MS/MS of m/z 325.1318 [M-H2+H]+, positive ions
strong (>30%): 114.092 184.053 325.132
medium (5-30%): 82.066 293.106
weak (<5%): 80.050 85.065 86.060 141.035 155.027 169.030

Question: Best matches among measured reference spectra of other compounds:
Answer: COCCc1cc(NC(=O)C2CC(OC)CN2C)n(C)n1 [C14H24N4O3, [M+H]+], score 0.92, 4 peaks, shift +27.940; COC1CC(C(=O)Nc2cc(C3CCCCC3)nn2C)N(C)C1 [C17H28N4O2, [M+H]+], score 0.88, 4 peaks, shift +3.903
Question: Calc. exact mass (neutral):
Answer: 326.1397
Question: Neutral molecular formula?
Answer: C16H23ClN2O3
Question: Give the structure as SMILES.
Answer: C(c1ccc(OC)cc1Cl)N1CCCC1(COC)C(=O)NC
Question: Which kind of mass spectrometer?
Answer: Bruker timsTOF Pro 2
Question: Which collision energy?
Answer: 20/40/60 eV combined
Question: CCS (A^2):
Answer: 170.9
